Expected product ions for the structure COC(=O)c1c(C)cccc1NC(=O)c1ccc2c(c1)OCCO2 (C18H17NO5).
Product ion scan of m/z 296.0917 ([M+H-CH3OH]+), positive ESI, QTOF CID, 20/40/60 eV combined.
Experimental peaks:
strong (>30%): 163.0402 296.0925
medium (5-30%): 107.0137 135.0448 160.0403
weak (<5%): 77.0395 79.0551
Collision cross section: 175.9
